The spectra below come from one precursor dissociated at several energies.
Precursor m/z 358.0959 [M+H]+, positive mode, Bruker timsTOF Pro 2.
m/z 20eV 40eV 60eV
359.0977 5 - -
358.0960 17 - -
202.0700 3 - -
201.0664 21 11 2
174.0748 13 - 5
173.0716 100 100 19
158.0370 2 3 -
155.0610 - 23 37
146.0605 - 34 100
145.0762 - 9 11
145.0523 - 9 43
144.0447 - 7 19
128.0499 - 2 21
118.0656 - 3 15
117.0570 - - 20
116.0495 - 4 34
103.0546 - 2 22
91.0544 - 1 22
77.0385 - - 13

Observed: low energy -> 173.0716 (C10H9N2O+) base peak; high energy -> 146.0605 (C9H8NO+) base peak.
fragments: 201.0664 C11H9N2O2+, 173.0716 C10H9N2O+, 155.0610 C10H7N2+, 146.0605 C9H8NO+, 145.0762 C9H9N2+, 144.0447 C9H6NO+, 128.0499 C9H6N+, 118.0656 C8H8N+
formula: C18H16ClN3O3
smiles: COc1ccc(NC(=O)Cc2nn(C)c(=O)c3ccccc23)cc1Cl
